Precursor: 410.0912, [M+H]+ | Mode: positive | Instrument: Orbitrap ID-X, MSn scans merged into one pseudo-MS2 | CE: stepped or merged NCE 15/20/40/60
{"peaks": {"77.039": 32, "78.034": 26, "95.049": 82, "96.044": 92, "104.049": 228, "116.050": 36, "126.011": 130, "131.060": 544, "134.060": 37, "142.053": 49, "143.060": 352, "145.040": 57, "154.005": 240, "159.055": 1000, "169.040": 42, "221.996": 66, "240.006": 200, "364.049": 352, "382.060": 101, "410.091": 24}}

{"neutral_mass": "409.0829", "precursor_ion": "C21H17ClN3O4+", "fragments": "382.060 C19H13ClN3O4+, 364.049 C19H11ClN3O3+, 131.060 C8H7N2+, 126.011 C6H5ClN+, 104.049 C7H6N+", "neutral_losses": "C2H4 (ethylene) to 382.060; C2H6O (ethanol) to 364.049", "diagnostic_ions": "77.039 = phenyl", "formula": "C21H16ClN3O4", "rdbe": "15", "groups": "ester; aniline nitrogen; benzene ring; pyridine; furan; aryl chloride", "name": "Cdc7-IN-1", "smiles": "CCOC(=O)c1c(Nc2ccccc2Cl)oc(C=C2C=Nc3ncccc32)c1O"}
